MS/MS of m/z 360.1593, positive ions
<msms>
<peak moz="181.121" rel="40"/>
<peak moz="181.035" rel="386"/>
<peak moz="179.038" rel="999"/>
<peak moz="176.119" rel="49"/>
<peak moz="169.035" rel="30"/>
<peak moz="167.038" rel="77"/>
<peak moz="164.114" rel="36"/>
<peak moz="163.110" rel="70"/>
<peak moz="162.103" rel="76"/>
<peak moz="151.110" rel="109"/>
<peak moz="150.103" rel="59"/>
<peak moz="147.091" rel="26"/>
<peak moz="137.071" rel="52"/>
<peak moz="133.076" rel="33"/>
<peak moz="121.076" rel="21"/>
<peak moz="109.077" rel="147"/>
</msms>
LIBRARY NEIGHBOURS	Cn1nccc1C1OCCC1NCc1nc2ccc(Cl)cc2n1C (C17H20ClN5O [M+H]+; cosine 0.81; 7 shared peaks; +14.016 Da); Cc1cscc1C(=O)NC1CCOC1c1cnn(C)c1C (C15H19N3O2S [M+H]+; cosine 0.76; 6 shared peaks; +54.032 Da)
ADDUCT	[M+H]+
NEUTRAL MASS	359.1513
FORMULA	C18H22ClN5O
PRECURSOR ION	C18H23ClN5O+
FRAGMENTS	179.038 C9H8ClN2+, 167.038 C8H8ClN2+, 162.103 C9H12N3+, 150.103 C8H12N3+, 109.077 C6H9N2+
GROUPS	secondary amine, benzene ring, imidazole, pyrazole, aryl chloride
SMILES	Cc1c(C2OCCC2NCc2nc3cc(Cl)ccc3n2C)cnn1C
INSTRUMENT	Bruker timsTOF Pro 2
COLLISION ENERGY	40 eV
CCS	181.5
